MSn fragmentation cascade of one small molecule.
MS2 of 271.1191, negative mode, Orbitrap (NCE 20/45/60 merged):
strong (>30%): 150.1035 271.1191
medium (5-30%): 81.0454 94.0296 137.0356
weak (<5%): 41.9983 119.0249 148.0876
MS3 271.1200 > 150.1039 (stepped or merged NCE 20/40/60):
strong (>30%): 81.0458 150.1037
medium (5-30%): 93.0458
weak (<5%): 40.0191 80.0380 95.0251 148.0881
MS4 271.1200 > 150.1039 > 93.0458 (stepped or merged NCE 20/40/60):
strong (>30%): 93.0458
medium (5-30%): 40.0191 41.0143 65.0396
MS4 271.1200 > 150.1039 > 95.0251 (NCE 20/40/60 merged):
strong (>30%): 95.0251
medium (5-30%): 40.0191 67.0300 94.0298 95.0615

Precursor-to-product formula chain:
C14H15N4O2- -(C6H3NO2)-> C8H12N3- -(C3H7N)-> C5H5N2-
1. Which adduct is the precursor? [M-H]-
2. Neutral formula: C14H16N4O2
3. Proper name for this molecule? 3-[3-(1H-pyrazol-5-yl)piperidine-1-carbonyl]pyridin-2-ol
4. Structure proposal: O=C(c1ccc[nH]c1=O)N1CCCC(c2ccn[nH]2)C1
